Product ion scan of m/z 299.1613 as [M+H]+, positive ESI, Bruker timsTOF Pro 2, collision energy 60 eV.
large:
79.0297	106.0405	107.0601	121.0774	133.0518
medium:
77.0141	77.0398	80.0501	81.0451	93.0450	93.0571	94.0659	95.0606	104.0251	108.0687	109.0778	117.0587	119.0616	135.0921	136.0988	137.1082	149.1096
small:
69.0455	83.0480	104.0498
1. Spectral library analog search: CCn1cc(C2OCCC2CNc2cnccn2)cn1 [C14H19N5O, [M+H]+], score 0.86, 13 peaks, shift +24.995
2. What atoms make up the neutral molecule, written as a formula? C15H18N6O
3. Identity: rac-3-({[(2R,3S)-2-(1-ethyl-1H-pyrazol-4-yl)oxolan-3-yl]methyl}amino)pyrazine-2-carbonitrile
4. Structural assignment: CCn1cc(C2OCCC2CNc2nccnc2C#N)cn1
